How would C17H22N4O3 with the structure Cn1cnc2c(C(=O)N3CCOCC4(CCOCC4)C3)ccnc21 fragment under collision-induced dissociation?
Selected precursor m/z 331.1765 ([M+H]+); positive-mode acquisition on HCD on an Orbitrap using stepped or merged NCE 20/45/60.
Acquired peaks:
**small peaks (up to 5%)** 55.054 81.070 154.123
**mid-size peaks (5 to 30%)** 132.055 159.066 203.093
**big peaks (over 30%)** 150.066 178.061 331.177
